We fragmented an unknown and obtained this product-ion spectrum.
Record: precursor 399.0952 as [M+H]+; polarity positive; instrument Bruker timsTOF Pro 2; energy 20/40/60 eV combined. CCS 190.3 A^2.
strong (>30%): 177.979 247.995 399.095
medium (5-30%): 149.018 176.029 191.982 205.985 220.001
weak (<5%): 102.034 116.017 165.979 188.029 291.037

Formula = C19H18N4O2S2
Rdbe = 13
Smiles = Cc1cccc(OCCNC(=O)CSc2nnc3sc4ccccc4n23)c1
